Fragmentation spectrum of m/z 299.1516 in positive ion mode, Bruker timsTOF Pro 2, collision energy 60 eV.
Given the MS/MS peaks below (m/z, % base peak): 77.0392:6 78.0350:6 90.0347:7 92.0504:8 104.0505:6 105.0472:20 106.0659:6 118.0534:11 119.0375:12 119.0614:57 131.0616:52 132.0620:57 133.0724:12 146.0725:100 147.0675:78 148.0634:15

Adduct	[M+H]+
Formula	C16H18N4O2
Smiles	CN(C)c1ccc(-c2noc(Cc3c(C)noc3C)n2)cc1
Name	4-{5-[(3,5-dimethyl-1,2-oxazol-4-yl)methyl]-1,2,4-oxadiazol-3-yl}-N,N-dimethylaniline
